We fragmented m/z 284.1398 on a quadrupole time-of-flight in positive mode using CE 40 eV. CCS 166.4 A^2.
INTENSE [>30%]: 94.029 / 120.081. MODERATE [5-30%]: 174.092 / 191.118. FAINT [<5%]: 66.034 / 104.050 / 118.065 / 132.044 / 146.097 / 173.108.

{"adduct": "[M+H]+", "fragments": "191.118 C11H15N2O+; 174.092 C11H12NO+; 120.081 C8H10N+; 118.065 C8H8N+; 94.029 C5H4NO+", "formula": "C16H17N3O2", "smiles": "CC1CC(NC(=O)c2ccc[nH]2)C(=O)N1c1ccccc1"}
